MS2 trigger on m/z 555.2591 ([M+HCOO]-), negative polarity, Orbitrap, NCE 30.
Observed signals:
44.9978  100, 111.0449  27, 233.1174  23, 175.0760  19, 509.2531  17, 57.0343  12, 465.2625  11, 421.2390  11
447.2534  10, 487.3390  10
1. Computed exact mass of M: 510.2618
2. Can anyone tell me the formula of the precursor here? C31H39O9-
3. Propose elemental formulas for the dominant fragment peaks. 509.2531 C30H37O7-; 233.1174 C14H17O3-; 175.0760 C11H11O2-; 111.0449 C6H7O2-; 44.9978 CHO2-
4. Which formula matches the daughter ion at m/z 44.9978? CHO2-
5. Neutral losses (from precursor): CH2O2 (formic acid from the adduct) to 509.2531
6. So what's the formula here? C30H38O7
7. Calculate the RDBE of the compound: 12
8. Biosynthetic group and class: Terpenoids / Sesquiterpenoids / Pseudoguaiane sesquiterpenoids
9. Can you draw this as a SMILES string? C=C1C(=O)OC2CC(C)C3(O)C=C(C(C)=O)C4(CC3CC12)C(=O)OC1CC(C)C(CCC(C)=O)=CCC14
10. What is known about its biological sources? Xanthium strumarium, Xanthium pungens
